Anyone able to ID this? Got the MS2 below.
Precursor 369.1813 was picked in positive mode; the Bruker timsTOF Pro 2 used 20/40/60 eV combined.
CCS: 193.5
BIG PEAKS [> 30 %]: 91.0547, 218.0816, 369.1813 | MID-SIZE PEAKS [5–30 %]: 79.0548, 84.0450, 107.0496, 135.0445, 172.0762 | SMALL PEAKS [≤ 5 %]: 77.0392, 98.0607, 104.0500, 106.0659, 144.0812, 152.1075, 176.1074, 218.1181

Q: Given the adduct [M+H]+, what is the neutral mass? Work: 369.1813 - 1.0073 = 368.1740 Da.
Considering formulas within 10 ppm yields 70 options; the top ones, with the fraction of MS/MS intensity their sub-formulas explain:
C21H24N2O4 +1.1 ppm, 100%
C18H25FN2O5 -2.0 ppm, 100%
C16H25ClN6O2 +3.5 ppm, 100%
C15H25N6O3P +3.9 ppm, 100%
Candidate C21H24N2O4 preferred (+1.1 ppm, RDBE 11); candidates such as C18H25FN2O5 achieve the same coverage only with more heteroatom kinds.
How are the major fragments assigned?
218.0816 C12H12NO3+, loss of C9H13NO
172.0762 C11H10NO+, loss of C10H15NO3
135.0445 C8H7O2+, loss of C13H18N2O2
107.0496 C7H7O+, loss of C14H18N2O3
91.0547 C7H7+, loss of C14H18N2O4; benzyl/tropylium
84.0450 C4H6NO+, loss of C17H19NO3
79.0548 C6H7+, loss of C15H18N2O4
The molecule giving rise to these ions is O=C(CC1CN(Cc2ccccc2)CCO1)NC(C(=O)O)c1ccccc1 (C21H24N2O4).
